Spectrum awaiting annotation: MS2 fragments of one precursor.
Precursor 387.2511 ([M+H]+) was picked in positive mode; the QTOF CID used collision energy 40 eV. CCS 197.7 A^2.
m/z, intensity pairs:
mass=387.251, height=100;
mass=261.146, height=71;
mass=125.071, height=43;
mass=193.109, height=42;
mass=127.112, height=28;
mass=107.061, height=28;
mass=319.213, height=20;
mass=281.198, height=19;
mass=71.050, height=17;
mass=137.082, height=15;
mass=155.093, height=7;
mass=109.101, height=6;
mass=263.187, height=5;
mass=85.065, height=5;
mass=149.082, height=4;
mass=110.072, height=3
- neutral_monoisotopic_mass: 386.2430
- What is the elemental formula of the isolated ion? C20H31N6O2+
- Which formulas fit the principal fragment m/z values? 319.213 C17H27N4O2+; 281.198 C14H25N4O2+; 261.146 C12H17N6O+; 193.109 C9H13N4O+; 127.112 C8H15O+; 125.071 C6H9N2O+; 107.061 C6H7N2+; 71.050 C4H7O+
- Give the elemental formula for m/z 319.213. C17H27N4O2+
- What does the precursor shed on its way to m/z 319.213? C3H4N2
- Formula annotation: C20H30N6O2
- double_bond_equivalents: 9
- Does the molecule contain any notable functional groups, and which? aniline nitrogen; morpholine; pyrazole; pyrimidine
- Can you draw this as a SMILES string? c1nc(NC2CCCOC2C(C)C)cc(N2CCOC(Cn3cccn3)C2)n1
- Substance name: N-[2-(propan-2-yl)oxan-3-yl]-6-{2-[(1H-pyrazol-1-yl)methyl]morpholin-4-yl}pyrimidin-4-amine
